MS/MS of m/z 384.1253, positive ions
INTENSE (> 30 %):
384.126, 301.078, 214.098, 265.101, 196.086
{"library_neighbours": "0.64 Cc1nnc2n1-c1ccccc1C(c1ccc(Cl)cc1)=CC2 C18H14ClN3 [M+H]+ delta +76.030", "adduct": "[M+Na]+", "neutral_mass": "361.1348", "candidate_formulas": "C14H18F3N5O3 (-0.3 ppm), C16H22ClF2N3O2 (-2.2 ppm), C11H25ClFN5O3S (+2.8 ppm), C19H23NO4S (+3.6 ppm); 39 CHNOPSFCl formulas within 5 ppm", "formula": "C19H23NO4S", "rdbe": "9", "smiles": "CCOC(=O)c1c(N2C(=O)C3CC(C)=C(C)CC3C2=O)sc(C)c1C", "instrument": "Orbitrap ID-X, MSn scans merged into one pseudo-MS2", "collision_energy": "merged NCE 20/40/45/60"}
